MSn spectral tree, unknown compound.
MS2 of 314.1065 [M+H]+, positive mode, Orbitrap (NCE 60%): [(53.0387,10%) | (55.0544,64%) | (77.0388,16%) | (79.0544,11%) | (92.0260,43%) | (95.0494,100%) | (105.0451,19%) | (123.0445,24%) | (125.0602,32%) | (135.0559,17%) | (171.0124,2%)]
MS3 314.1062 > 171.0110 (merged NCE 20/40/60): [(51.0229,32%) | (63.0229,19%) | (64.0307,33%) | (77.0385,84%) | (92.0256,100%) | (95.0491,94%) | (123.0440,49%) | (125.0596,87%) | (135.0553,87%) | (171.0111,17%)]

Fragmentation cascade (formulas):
C14H20NO5S+ -(C7H13NO2)-> C7H7O3S+
{"formula": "C14H19NO5S", "smiles": "N(C(=O)C(C)OCC1CC1)S(=O)(=O)c1ccc(OC)cc1"}
